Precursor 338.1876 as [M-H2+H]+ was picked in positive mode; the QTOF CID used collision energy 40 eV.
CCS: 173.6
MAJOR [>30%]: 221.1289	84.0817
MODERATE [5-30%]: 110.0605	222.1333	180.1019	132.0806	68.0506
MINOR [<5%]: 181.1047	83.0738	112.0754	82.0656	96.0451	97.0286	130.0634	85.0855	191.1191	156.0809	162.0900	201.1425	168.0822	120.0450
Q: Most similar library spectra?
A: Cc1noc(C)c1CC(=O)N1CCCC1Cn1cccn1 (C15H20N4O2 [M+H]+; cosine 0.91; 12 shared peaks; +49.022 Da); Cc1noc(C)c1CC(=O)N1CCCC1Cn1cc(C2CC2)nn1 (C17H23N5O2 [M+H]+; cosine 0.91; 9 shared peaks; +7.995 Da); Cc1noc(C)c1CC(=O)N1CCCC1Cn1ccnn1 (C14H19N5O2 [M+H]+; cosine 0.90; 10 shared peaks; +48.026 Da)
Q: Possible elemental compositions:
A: C20H25N3O2 (+3.8 ppm), C16H31ClFNO3 (-4.9 ppm), C25H25N (-8.0 ppm), C13H30FN5S2 (+9.8 ppm); 27 CHNOPSFCl formulas within 10 ppm
Q: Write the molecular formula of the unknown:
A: C20H25N3O2
Q: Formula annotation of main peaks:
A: 221.1289 C12H17N2O2+; 180.1019 C10H14NO2+; 132.0806 C9H10N+; 110.0605 C6H8NO+; 84.0817 C5H10N+; 68.0506 C4H6N+
Q: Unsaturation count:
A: 10
Q: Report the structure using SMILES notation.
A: c1cccc2c1CCN2CC1CCCN1C(=O)Cc1c(C)noc1C
